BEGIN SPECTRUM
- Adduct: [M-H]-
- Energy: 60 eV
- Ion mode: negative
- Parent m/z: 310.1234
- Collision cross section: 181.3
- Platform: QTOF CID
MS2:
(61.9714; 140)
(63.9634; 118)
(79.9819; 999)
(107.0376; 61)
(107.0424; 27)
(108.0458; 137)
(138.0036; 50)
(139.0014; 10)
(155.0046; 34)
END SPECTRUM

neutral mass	311.1304
precursor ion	C14H20N3O3S-
formula	C14H21N3O3S
rdbe	6
groups	amide; sulfonamide; pyridine
smiles	Cc1ncc(S(N)(=O)=O)cc1C(=O)NCC1(C(C)C)CC1
